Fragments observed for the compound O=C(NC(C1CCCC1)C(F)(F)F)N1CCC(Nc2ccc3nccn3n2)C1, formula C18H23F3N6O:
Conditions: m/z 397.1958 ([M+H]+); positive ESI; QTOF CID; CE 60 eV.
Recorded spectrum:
# m/e	I(rel) [%]	annotation
93.0457	4
94.0407	3
95.0616	7
96.0573	5
107.0611	4
108.0569	6
119.0611	4
120.0567	57
134.0647	8
135.0676	100
136.0791	11
147.0694	4
161.0832	28
173.0830	5
175.0989	36
176.0945	38
187.0989	16
204.1249	90	C10H14N5+
